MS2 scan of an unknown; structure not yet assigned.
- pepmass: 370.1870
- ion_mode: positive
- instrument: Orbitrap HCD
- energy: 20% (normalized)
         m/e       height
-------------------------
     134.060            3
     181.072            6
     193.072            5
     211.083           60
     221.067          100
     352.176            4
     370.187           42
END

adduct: [M+H]+
fragments: 352.176 C19H22N5O2+, 221.067 C9H9N4O3+, 193.072 C8H9N4O2+, 181.072 C7H9N4O2+, 134.060 C8H8NO+
formula: C19H23N5O3
rdbe: 11
groups: amide; benzene ring; imidazole; pyrimidine
smiles: CCC(C)c1ccc(NC(=O)Cn2cnc3c2c(=O)n(C)c(=O)n3C)cc1
